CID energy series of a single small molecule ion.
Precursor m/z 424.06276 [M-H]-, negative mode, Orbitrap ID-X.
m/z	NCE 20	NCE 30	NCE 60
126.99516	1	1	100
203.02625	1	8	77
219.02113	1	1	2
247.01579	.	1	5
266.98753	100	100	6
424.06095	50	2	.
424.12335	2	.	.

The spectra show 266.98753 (C12H8ClO3S-) as the strongest signal at low energy, with 126.99516 (C6H4ClO-) taking its place at high energy.
Main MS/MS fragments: 266.98753 C12H8ClO3S-, 203.02625 C12H8ClO-, 126.99516 C6H4ClO-
Which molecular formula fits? C19H20ClNO6S
Compound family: Diphenylethers
Tentative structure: c1(Cl)ccc(Oc2ccc(S(=O)(=O)CC3(C(=O)NO)CCOCC3)cc2)cc1
